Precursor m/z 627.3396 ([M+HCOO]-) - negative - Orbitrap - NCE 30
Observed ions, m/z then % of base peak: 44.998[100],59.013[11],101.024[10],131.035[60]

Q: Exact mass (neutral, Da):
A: 582.3404
Q: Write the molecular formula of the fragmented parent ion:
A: C32H51O12-
Q: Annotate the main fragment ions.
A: 131.035 C5H7O4-; 59.013 C2H3O2-; 44.998 CHO2-
Q: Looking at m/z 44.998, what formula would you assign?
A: CHO2-
Q: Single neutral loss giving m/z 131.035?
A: C27H44O8
Q: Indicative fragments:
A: 59.013 = acetate or sugar cross-ring ion
Q: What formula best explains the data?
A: C31H50O10
Q: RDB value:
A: 7
Q: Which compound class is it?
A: Prenol lipids / Terpene glycosides
Q: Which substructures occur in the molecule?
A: alcohol, glycoside
Q: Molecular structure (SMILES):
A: C=CC1(C)C=C2CCC3C(C)(C)C(OC4OC(CO)C(O)C4O)CCC3(C)C2CC1OC1OC(C)C(O)C(O)C1O
